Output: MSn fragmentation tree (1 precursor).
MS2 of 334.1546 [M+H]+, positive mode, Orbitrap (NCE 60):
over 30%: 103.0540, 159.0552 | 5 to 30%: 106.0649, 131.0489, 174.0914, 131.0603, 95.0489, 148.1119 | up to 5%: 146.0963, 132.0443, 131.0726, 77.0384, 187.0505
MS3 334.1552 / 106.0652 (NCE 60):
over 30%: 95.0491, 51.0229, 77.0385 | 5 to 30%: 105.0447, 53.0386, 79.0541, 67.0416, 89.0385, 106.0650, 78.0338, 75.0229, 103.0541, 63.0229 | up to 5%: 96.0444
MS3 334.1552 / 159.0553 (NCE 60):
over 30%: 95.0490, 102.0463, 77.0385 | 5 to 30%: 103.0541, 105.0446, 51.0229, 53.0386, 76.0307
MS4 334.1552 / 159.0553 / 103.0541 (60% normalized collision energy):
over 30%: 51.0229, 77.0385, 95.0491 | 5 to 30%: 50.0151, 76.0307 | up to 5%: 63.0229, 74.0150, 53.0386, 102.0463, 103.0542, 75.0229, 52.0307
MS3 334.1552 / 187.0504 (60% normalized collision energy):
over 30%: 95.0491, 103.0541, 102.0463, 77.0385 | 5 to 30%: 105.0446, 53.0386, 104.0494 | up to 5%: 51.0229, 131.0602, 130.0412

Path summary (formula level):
C20H20N3O2+, minus C13H12N2O2 gives C7H8N+
C20H20N3O2+, minus C11H13NO gives C9H7N2O+, minus CN2O gives C8H7+
C20H20N3O2+, minus C10H13N gives C10H7N2O2+
{"formula": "C20H19N3O2", "smiles": "CC1Cc2ccccc2N(C(=O)Cc2n[nH]c(=O)c3ccccc23)C1"}
